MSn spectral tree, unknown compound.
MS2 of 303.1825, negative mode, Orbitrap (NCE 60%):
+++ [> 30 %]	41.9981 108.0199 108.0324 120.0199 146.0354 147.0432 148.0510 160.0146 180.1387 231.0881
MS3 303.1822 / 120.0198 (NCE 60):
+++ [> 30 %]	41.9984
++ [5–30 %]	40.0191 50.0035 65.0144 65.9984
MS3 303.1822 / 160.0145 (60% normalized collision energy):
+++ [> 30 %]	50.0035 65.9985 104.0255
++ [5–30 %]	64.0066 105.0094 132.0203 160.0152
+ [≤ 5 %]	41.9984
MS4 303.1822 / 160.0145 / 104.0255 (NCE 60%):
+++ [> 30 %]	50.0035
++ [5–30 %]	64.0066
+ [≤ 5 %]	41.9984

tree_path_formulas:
C16H23N4O2-, minus C9H21N gives C7H2N3O2-, minus C2O2 gives C5H2N3-
ADDUCT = [M-H]-
FORMULA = C16H24N4O2
SMILES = Cc1nn2cc[nH]c(=O)c2c1C(=O)N(CC(C)C)CC(C)C
